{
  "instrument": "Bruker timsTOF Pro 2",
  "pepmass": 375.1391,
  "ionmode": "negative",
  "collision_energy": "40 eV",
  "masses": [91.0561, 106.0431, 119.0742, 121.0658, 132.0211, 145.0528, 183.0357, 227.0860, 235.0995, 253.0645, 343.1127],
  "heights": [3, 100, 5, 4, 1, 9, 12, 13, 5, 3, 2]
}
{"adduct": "[M-H]-", "candidate_formulas": "C19H24N2O4S (+1.9 ppm), C15H28F3O3PS (+4.0 ppm), C15H20N8O2S (+9.0 ppm), C22H18F2N4 (-9.5 ppm); 110 CHNOPSFCl formulas within 10 ppm", "formula": "C19H24N2O4S", "fragments": "227.0860 C10H15N2O2S-; 183.0357 C8H9NO2S-; 106.0431 C7H6O-", "rdbe": "9", "smiles": "COc1ccccc1CC(=O)Nc1cc(S(=O)(=O)N(C)C)cc(C)c1C", "name": "N-[5-(dimethylsulfamoyl)-2,3-dimethylphenyl]-2-(2-methoxyphenyl)acetamide"}
